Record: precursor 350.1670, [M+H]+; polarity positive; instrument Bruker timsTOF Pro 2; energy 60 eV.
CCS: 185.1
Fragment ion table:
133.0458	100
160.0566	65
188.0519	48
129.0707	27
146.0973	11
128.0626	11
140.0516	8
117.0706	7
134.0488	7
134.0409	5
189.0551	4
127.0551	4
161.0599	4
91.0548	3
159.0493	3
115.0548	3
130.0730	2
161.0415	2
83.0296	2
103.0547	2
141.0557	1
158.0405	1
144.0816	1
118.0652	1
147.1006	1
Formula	C21H20FN3O
Groups	amide, primary amine, benzene ring, pyrrolidine, aryl fluoride
Smiles	NC1CN(C(=O)c2c[nH]cc2-c2ccc(F)cc2)CC1c1ccccc1
